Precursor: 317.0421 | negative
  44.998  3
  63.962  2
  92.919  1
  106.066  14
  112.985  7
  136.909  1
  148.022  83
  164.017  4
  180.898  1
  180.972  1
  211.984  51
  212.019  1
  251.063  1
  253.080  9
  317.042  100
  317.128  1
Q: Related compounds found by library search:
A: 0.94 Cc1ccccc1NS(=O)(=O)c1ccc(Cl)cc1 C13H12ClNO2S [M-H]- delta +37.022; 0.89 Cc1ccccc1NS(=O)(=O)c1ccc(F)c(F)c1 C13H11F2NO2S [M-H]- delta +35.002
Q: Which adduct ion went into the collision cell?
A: [M-H]-
Q: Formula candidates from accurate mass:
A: C15H14N2O2S2 (-0.9 ppm), C12H18ClF3S2 (+1.0 ppm), C10H15ClN6S2 (+1.8 ppm), C12H15FN2O3S2 (-4.5 ppm); 44 CHNOPSFCl formulas within 5 ppm
Q: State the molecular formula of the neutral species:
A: C15H14N2O2S2
Q: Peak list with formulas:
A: 211.984 C8H6NO2S2-; 148.022 C8H6NS-; 106.066 C7H8N-
Q: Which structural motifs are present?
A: aniline nitrogen; sulfonamide; benzene ring; thiazole
Q: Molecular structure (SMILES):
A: c1(C)ccccc1NS(=O)(=O)c1ccc2nc(C)sc2c1
Q: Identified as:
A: 2-Methyl-N-(2-methylphenyl)-1,3-benzothiazole-6-sulfonamide
Q: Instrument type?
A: Orbitrap ID-X
Q: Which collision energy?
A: NCE 20/45/60 merged
